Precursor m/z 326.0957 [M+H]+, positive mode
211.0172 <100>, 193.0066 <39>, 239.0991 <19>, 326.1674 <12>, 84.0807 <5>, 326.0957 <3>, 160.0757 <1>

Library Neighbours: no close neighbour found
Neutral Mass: 325.0885
Formula: C17H15N3O2S
Fragments: 193.0066 C8H5N2O2S+
Instrument: Orbitrap ID-X
Collision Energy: NCE 20%
